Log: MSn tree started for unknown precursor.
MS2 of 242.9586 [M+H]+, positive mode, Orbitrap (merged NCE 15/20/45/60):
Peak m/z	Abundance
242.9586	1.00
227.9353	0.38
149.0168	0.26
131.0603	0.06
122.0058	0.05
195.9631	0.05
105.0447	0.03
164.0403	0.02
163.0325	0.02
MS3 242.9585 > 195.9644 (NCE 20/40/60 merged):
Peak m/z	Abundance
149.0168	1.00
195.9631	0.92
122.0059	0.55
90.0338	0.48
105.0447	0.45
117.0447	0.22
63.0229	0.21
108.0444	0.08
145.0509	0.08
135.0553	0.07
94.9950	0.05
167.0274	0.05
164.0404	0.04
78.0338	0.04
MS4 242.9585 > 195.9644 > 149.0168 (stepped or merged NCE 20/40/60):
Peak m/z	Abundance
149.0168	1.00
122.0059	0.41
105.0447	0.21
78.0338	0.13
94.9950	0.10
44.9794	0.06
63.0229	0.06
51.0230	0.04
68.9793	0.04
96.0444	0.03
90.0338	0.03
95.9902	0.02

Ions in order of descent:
C8H8BrN2S+ -(CH3S)-> C7H5BrN2+
FORMULA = C8H7BrN2S
SMILES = c12ccc(Br)cc1[nH]c(SC)n2
